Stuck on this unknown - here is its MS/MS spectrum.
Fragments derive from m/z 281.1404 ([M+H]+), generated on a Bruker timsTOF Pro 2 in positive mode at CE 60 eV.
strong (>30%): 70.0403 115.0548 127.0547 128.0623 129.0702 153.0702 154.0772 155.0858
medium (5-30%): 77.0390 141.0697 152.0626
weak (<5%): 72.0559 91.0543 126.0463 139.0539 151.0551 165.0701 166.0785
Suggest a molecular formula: C16H16N4O. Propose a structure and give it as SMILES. CC(NC(=O)Cn1cncn1)c1ccc2ccccc2c1. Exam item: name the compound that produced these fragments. N-[1-(naphthalen-2-yl)ethyl]-2-(1H-1,2,4-triazol-1-yl)acetamide.
